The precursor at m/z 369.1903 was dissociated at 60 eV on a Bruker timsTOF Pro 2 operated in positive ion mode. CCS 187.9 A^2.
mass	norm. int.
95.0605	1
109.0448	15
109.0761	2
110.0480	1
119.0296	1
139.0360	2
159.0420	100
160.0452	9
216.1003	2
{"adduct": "[M+H]+", "neutral_mass": "368.1824", "formula": "C18H23F3N4O", "name": "2-[methyl({[4-(trifluoromethyl)phenyl]methyl})amino]-N-(1,3,5-trimethyl-1H-pyrazol-4-yl)propanamide", "smiles": "Cc1nn(C)c(C)c1NC(=O)C(C)N(C)Cc1ccc(C(F)(F)F)cc1"}
